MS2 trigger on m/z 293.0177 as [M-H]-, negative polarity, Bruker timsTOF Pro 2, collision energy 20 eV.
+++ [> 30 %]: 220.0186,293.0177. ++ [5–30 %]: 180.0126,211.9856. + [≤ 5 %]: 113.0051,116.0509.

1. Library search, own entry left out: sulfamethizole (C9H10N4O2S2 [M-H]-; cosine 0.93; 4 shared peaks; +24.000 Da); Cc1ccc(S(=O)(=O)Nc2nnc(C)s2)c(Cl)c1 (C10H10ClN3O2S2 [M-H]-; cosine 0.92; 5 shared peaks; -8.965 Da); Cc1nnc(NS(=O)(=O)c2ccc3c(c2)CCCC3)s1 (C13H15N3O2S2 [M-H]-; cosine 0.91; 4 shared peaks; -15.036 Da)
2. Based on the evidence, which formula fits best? C11H10N4O2S2
3. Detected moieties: nitrile, sulfonamide, benzene ring
4. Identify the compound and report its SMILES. Cc1nnc(NS(=O)(=O)c2ccc(CC#N)cc2)s1
